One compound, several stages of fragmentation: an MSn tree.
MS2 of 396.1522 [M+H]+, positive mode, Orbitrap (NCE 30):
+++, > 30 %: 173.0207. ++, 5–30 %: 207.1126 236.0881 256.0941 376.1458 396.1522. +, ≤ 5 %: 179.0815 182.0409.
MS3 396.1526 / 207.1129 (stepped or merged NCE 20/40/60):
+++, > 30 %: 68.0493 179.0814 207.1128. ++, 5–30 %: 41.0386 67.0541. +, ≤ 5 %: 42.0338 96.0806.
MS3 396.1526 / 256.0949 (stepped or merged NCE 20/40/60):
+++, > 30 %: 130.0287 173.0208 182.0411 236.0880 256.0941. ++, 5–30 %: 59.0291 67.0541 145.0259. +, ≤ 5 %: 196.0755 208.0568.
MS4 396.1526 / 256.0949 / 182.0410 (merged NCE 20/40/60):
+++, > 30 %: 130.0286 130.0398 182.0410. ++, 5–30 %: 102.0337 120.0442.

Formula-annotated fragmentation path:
C19H21F3N3O3+, minus C8H6F3NO gives C11H15N2O2+
C19H21F3N3O3+, minus C6H8N2O2 gives C13H13F3NO+, minus C4H7F gives C9H6F2NO+
Which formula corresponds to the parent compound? C19H20F3N3O3
Give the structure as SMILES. O=C(c1ccccc1C(F)(F)F)N1CCC(N2CC(=O)N(C3CC3)C2=O)CC1
